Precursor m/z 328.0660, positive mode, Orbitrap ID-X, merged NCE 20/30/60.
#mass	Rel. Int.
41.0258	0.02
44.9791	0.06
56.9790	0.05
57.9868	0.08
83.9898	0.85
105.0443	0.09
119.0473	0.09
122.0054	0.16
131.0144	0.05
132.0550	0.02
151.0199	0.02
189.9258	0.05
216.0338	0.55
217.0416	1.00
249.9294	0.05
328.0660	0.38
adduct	[M+H]+
formula	C15H10FN5OS
smiles	Fc1ccc(OCc2nnc3sc(-c4cccnc4)nn23)cc1
name	4-fluorophenyl [6-(3-pyridinyl)[1,2,4]triazolo[3,4-b][1,3,4]thiadiazol-3-yl]methyl ether
